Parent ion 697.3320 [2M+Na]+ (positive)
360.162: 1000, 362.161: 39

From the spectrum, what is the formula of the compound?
C18H27NO3S
Instrument:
Bruker timsTOF Pro 2
CE:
20/40/60 eV combined
Collision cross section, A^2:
271.9
